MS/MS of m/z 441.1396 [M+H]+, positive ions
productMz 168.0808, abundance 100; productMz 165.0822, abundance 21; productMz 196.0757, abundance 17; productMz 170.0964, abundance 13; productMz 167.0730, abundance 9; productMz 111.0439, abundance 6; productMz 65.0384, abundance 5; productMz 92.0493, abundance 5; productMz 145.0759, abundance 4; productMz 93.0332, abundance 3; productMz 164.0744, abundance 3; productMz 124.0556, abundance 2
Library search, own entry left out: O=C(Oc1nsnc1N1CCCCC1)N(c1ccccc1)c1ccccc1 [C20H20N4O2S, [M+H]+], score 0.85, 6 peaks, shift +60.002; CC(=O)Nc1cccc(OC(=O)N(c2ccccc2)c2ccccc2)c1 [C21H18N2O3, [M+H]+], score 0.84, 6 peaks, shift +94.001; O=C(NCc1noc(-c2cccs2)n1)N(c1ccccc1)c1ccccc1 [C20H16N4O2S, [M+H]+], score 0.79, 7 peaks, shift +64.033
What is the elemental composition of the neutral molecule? C22H21FN4O3S
Major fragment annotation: 196.0757 C13H10NO+; 170.0964 C12H12N+; 168.0808 C12H10N+; 165.0822 C9H10FN2+; 92.0493 C6H6N+
What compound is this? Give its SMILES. CN1c2ccc(F)cc2N(CCNC(=O)N(c2ccccc2)c2ccccc2)S1(=O)=O
Instrument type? Orbitrap ID-X
CE: NCE 60%
